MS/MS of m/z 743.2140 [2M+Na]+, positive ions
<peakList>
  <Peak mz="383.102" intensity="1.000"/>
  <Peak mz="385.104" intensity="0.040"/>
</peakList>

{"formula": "C18H17FN2O5", "precursor_ion": "C36H34F2N4NaO10+", "instrument": "Bruker timsTOF Pro 2", "collision_energy": "40 eV", "ccs": "259.6"}
